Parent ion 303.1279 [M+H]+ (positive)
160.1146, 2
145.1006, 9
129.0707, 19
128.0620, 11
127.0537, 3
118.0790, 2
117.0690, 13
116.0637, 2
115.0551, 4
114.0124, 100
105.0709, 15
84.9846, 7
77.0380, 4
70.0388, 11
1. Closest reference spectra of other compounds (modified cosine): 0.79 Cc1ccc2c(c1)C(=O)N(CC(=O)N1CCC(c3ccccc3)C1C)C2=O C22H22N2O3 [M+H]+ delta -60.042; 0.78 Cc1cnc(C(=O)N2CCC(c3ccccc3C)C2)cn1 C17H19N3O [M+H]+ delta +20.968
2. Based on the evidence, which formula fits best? C15H18N4OS
3. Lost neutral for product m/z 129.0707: C5H10N4OS
4. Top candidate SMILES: Cc1ccccc1C1CCN(C(=O)CSc2nnc[nH]2)C1
5. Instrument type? Bruker timsTOF Pro 2
6. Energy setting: 60 eV
7. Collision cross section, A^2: 174.8
